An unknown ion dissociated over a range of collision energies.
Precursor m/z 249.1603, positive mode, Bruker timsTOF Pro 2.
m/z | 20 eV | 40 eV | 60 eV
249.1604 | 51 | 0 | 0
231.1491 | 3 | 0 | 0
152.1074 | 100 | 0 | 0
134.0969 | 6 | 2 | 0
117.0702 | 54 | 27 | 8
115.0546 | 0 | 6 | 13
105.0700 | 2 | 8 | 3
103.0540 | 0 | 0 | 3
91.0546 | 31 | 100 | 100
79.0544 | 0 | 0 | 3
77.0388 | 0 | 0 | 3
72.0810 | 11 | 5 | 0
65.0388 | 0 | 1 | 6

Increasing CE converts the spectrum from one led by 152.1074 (C9H14NO+) to one led by 91.0546 (C7H7+).
Adduct	[M+H]+
Fragments	152.1074 C9H14NO+, 117.0702 C9H9+, 115.0546 C9H7+, 91.0546 C7H7+, 72.0810 C4H10N+
Formula	C14H20N2O2
Smiles	C=C(C)CNC(=O)NC(CO)Cc1ccccc1
